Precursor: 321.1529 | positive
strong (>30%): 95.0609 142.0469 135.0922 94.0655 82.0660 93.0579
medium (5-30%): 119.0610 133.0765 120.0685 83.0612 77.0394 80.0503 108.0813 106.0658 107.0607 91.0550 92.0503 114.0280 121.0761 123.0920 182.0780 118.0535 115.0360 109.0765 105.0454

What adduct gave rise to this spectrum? [M+H]+
Calc. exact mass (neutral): 320.1449
Formulas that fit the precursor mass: C16H18F2N4O (+2.4 ppm), C16H26F2S2 (+3.8 ppm), C12H24ClF3N2O2 (-6.9 ppm); 35 CHNOPSFCl formulas within 10 ppm
Give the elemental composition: C16H18F2N4O
SMILES: c1(F)cc(NC(=O)CN2CCCC2c2ccnn2C)ccc1F
What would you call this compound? N-(3,4-difluorophenyl)-2-[2-(1-methyl-1H-pyrazol-5-yl)pyrrolidin-1-yl]acetamide
Instrument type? Bruker timsTOF Pro 2
Which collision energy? 60 eV
Collision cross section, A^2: 173.1
